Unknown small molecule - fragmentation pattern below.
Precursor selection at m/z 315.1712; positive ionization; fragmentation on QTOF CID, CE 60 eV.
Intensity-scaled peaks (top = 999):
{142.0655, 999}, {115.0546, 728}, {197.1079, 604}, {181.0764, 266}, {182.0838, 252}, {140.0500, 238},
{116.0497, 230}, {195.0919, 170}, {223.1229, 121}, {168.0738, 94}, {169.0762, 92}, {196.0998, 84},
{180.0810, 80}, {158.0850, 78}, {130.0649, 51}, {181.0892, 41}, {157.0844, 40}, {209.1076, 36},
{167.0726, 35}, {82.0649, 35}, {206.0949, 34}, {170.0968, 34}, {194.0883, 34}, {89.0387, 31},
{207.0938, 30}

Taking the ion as [M+H]+, the neutral mass is 315.1712 - 1.0073 = 314.1639 Da.
10 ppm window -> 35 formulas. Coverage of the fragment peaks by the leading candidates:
C11H22N8OS +0.6 ppm, 70%
C18H22N2O3 +2.8 ppm, 96%
C8H23FN8O2S -3.0 ppm, 83%
C8H20F2N8O3 +4.1 ppm, 85%
C16H19FN6 -5.1 ppm, 96%
Although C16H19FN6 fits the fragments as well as C18H22N2O3 does, the formula is C18H22N2O3 (+2.8 ppm, RDBE 9).
Taking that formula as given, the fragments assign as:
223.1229 C15H15N2+, loss of C3H8O3
197.1079 C13H13N2+, loss of C5H10O3
195.0919 C13H11N2+, loss of C5H12O3
182.0838 C12H10N2+, loss of C6H13O3
181.0764 C12H9N2+, loss of C6H14O3
142.0655 C10H8N+, loss of C8H15NO3
140.0500 C10H6N+, loss of C8H17NO3
This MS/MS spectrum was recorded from CCOC(=O)C1CCCN(c2nc3ccccc3cc2CO)C1, which has the formula C18H22N2O3.
